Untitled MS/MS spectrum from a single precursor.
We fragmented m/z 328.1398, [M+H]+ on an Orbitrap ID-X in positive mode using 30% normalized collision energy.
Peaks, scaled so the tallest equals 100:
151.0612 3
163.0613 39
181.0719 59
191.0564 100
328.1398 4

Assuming [M+H]+, subtracting the adduct gives 328.1398 - 1.0073 = 327.1325 Da for the neutral.
Candidates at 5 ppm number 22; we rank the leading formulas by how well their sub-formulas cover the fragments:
C16H25NO2S2 -0.5 ppm, 100%
C11H18ClN9O +0.7 ppm, 100%
C10H18N9O2P +1.3 ppm, 100%
C16H17N5O3 -1.9 ppm, 100%
Rather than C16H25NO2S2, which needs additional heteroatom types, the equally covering C16H17N5O3 is selected (-1.9 ppm, RDBE 11).
My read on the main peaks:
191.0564 C8H7N4O2+, loss of C8H11NO
163.0613 C7H7N4O+, loss of C9H11NO2
Give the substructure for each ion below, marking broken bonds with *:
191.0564 *C(=O)Cn1cnc2c(cnn2C)c1=O
163.0613 *Cn1cnc2c(cnn2C)c1=O
Structure: c1ccc(NC(=O)Cn2cnc3c(cnn3C)c2=O)c(OCC)c1 (C16H17N5O3).
